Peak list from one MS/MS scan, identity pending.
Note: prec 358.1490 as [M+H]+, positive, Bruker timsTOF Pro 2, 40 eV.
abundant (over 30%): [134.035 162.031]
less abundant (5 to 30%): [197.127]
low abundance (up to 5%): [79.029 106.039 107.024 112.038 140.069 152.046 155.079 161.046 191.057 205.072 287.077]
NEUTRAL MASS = 357.1413
PRECURSOR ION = C15H19F3N5O2+
FRAGMENTS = 205.072 C9H9N4O2+, 197.127 C8H16F3N2+, 162.031 C7H4N3O2+, 134.035 C6H4N3O+
FORMULA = C15H18F3N5O2
RDBE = 8
GROUPS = amide, tertiary amine, pyridine, imidazole, trifluoromethyl
NAME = 5-[6-methyl-4-(2,2,2-trifluoroethyl)-1,4-diazepane-1-carbonyl]-1H,2H,3H-imidazo[4,5-b]pyridin-2-one
SMILES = CC1CN(CC(F)(F)F)CCN(C(=O)c2ccc3[nH]c(=O)[nH]c3n2)C1
